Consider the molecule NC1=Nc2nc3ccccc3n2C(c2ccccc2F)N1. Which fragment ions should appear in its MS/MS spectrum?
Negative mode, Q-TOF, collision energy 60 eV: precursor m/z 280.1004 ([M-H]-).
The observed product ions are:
117.044 (6)(C7H5N2-) 132.057 (100) 142.039 (8)(C8H4N3-) 156.044 (17)(C8H4N4-) 157.052 (53)(C8H5N4-) 218.071 (5)(C14H8N3-)
Collision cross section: 161.8
